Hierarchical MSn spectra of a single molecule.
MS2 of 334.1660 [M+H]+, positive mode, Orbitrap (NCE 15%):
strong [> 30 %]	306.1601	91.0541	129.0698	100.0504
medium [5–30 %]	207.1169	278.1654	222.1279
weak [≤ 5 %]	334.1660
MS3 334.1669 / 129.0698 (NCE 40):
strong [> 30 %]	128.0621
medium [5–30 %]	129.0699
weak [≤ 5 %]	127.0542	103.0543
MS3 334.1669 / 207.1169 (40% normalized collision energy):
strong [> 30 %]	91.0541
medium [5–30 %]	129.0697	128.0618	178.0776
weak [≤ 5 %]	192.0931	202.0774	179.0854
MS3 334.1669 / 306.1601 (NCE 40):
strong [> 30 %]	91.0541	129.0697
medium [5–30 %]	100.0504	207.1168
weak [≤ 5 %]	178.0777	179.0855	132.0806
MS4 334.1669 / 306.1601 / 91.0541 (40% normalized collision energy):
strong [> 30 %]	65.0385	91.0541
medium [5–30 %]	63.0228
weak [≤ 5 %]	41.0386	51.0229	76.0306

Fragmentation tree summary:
C19H20N5O+, minus C9H11N5O gives C10H9+
C19H20N5O+, minus C3H5N5O gives C16H15+
C19H20N5O+, minus N2 gives C19H20N3O+, minus C12H13N3O gives C7H7+
{"formula": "C19H19N5O", "smiles": "O=C(Cn1cnnn1)N1CCc2ccccc2C1Cc1ccccc1"}
